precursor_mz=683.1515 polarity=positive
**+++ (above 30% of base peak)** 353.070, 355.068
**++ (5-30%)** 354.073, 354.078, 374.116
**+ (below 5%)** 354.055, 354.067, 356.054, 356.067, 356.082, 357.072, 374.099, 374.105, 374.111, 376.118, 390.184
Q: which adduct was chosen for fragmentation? [2M+Na]+. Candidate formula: C14H19ClN2O3S. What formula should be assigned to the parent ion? C28H38Cl2N4NaO6S2+. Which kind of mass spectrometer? Bruker timsTOF Pro 2. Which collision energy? 20 eV. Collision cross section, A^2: 246.3.
